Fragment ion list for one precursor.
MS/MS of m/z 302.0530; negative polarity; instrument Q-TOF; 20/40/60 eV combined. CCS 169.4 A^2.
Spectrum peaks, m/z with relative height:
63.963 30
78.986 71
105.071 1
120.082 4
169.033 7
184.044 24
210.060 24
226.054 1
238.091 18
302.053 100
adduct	[M-H]-
neutral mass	303.0599
formula	C12H17NO4S2
rdbe	5
smiles	CCc1ccc(S(=O)(=O)NC2CCS(=O)(=O)C2)cc1
